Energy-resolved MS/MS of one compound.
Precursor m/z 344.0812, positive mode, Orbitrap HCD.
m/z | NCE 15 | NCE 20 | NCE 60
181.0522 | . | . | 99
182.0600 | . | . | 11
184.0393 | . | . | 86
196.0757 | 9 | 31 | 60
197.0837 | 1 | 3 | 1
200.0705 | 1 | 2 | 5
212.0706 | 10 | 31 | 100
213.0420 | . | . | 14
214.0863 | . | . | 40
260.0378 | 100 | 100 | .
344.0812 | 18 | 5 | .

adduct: [M+H]+
formula: C15H13N5O3S
smiles: CCN1C(=O)c2cccc3c(S(=O)(=O)Nc4ncn[nH]4)ccc1c23
name: 1-ethyl-2-oxo-N-(1H-1,2,4-triazol-3-yl)-1,2-dihydrobenzo[cd]indole-6-sulfonamide
